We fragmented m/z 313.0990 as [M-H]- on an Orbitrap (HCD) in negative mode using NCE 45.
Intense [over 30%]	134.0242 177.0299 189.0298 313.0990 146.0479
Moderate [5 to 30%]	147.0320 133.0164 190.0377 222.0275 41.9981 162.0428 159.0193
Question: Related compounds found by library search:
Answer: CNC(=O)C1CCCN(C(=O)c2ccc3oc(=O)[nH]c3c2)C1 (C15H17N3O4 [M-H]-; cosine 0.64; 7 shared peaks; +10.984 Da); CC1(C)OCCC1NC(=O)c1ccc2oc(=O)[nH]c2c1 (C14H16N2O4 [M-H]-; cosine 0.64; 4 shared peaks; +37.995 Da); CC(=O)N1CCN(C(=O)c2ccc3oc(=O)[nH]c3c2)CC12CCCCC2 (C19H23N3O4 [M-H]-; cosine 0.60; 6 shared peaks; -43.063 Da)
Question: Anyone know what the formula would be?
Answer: C17H15FN2O3
Question: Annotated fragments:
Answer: 189.0298 C9H5N2O3-; 177.0299 C8H5N2O3-; 134.0242 C7H4NO2-
Question: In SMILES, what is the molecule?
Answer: CC(CNC(=O)c1cccc2[nH]c(=O)oc12)c1cccc(F)c1
